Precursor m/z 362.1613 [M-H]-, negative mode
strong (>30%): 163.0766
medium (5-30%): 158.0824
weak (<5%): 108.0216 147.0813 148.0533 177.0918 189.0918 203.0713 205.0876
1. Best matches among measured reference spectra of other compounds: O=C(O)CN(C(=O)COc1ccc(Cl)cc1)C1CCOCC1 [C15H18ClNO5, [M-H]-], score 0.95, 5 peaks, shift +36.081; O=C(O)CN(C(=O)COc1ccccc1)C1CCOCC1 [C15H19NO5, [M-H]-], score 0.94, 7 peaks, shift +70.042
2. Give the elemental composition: C19H25NO6
3. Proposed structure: C1CC(N(CC(=O)O)C(=O)COc2cccc3c2OC(C)(C)C3)CCO1
4. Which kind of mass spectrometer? Bruker timsTOF Pro 2
5. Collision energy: 40 eV
6. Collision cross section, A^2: 192.7
